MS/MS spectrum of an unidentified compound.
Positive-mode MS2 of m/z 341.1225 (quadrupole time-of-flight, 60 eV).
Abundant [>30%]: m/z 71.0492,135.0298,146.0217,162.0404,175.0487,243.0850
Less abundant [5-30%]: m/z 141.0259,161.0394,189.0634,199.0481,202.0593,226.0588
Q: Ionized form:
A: [M+H]+
Q: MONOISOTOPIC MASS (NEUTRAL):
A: 340.1147
Q: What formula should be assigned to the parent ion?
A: C15H16F3N4O2+
Q: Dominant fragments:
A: 243.0850 C10H10F3N4+; 226.0588 C10H7F3N3+; 146.0217 C6H3F3N+; 71.0492 C4H7O+
Q: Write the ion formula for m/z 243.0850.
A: C10H10F3N4+
Q: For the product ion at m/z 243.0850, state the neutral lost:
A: C5H6O2
Q: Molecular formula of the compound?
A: C15H15F3N4O2
Q: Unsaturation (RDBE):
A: 9
Q: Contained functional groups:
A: amide; pyridine; pyrazole; trifluoromethyl
Q: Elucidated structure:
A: Cc1cc(NC(=O)C2CCCO2)n(-c2ccc(C(F)(F)F)cn2)n1
